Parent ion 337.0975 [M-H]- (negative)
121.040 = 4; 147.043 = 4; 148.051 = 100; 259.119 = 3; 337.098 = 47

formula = C14H18N4O4S
smiles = CS(=O)(=O)N1CCC(c2nc(-c3ccc(C)[nH]c3=O)no2)CC1
instrument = Orbitrap ID-X
collision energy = stepped or merged NCE 20/30/60
